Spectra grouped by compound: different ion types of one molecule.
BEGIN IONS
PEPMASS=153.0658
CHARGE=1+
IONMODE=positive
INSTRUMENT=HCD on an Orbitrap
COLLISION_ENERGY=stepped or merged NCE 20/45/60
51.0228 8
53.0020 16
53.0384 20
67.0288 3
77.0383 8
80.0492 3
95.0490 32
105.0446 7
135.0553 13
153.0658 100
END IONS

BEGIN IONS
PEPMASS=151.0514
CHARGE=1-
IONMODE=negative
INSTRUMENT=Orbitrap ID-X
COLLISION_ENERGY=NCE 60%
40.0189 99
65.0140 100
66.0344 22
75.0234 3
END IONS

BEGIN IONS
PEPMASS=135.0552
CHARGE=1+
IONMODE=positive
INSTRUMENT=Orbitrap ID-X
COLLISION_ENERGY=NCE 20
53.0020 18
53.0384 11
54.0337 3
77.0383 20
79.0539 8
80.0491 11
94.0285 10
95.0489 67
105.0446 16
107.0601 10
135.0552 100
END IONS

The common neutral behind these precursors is 152.0585 from 153.0658 as [M+H]+, 152.0587 from 151.0514 as [M-H]-, 152.0585 from 135.0552 as [M+H-H2O]+.
Q: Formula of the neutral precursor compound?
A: C7H8N2O2
Q: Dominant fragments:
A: from the [M+H]+ precursor, 135.0553 C7H7N2O+, 105.0446 C6H5N2+
Q: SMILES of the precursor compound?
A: O=C(O)c1cc(C2CC2)[nH]n1
